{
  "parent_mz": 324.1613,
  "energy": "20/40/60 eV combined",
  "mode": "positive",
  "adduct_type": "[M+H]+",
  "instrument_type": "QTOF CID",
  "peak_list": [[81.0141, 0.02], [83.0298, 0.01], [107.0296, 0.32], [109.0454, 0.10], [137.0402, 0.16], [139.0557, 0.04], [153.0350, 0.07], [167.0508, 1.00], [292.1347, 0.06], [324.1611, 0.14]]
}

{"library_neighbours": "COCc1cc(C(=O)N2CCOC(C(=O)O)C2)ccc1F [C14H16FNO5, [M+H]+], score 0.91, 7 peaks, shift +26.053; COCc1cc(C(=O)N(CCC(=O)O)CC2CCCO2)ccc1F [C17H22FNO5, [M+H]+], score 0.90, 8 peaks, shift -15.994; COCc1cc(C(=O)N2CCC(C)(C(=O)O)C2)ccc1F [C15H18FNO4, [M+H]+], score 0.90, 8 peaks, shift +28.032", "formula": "C17H22FNO4", "fragments": "167.0508 C9H8FO2+; 137.0402 C8H6FO+; 107.0296 C7H4F+", "smiles": "COCc1cc(C(=O)N2CCCC(CCC(=O)O)C2)ccc1F"}
